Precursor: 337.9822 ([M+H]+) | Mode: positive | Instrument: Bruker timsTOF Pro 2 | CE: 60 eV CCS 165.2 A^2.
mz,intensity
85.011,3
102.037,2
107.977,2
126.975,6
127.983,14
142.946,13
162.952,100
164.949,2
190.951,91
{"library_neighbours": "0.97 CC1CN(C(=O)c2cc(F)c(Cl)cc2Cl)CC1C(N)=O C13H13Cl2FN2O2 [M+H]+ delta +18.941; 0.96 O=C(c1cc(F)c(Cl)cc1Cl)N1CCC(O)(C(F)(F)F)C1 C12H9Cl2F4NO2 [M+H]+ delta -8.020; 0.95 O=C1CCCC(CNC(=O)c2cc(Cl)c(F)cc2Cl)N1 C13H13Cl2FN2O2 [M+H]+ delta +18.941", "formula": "C12H10Cl2FNO3S", "rdbe": "7", "smiles": "O=C(NC1(C(=O)O)CCSC1)c1cc(F)c(Cl)cc1Cl"}
